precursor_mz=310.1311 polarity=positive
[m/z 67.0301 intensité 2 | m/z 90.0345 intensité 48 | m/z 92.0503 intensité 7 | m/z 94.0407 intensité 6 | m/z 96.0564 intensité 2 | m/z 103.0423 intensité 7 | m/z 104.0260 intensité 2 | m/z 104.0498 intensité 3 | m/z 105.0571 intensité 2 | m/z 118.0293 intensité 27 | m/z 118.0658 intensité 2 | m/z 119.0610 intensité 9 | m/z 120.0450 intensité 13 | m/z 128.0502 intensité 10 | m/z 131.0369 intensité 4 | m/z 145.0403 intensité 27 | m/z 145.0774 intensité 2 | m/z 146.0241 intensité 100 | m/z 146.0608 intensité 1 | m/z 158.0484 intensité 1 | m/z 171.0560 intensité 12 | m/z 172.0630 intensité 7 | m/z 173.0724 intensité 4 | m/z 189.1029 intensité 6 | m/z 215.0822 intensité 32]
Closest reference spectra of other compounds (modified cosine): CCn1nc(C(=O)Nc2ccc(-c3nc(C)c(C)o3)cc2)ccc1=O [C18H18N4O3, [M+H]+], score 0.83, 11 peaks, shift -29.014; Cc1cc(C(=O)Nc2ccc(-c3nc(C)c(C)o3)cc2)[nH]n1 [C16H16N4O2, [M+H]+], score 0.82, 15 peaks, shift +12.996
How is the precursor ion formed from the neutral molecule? [M+H]+
Possible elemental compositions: C11H18F3N5S (+1.0 ppm), C16H15N5O2 (+4.0 ppm), C16H23NOS2 (+5.6 ppm), C11H15F4N5O (+8.3 ppm); 31 CHNOPSFCl formulas within 10 ppm
Suggest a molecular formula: C16H15N5O2
Exercise: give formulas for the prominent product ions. 215.0822 C12H11N2O2+, 171.0560 C10H7N2O+, 128.0502 C9H6N+, 120.0450 C7H6NO+, 118.0293 C7H4NO+, 103.0423 C7H5N+, 92.0503 C6H6N+, 90.0345 C6H4N+
What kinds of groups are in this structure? amide, benzene ring
Identify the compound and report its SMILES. Cc1nc(-c2ccc(NC(=O)c3nccnc3N)cc2)oc1C
MS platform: Bruker timsTOF Pro 2
Energy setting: 60 eV
